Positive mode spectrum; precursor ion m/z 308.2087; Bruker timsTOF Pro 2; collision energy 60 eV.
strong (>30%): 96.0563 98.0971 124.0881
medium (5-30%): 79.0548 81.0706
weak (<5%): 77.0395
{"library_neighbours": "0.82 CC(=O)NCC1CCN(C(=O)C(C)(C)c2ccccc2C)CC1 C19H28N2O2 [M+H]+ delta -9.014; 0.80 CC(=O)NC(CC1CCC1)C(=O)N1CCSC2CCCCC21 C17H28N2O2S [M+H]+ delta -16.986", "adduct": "[M+H]+", "neutral_mass": "307.2008", "formula": "C15H25N5O2", "fragments": "124.0881 C6H10N3+; 98.0971 C6H12N+; 96.0563 C4H6N3+; 81.0706 C6H9+; 79.0548 C6H7+", "groups": "amide", "smiles": "CCn1nc(C)c(CNC(=O)C(CC2CCC2)NC(C)=O)n1"}
